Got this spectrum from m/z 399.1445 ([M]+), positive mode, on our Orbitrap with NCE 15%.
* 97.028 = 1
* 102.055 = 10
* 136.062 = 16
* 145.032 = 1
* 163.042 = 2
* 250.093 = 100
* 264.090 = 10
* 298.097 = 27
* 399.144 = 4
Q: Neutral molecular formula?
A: C15H23N6O5S+
Q: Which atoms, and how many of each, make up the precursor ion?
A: C15H23N6O5S+
Q: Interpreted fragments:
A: 298.097 C11H16N5O3S+; 250.093 C10H12N5O3+; 136.062 C5H6N5+
Q: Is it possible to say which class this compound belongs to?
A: 5-deoxy-5-thionucleosides
Q: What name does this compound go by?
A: S-adenosyl-L-methionine
Q: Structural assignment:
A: n1cn(C2OC(C[S+](C)CCC(N)C(=O)O)C(O)C2O)c2ncnc(N)c12
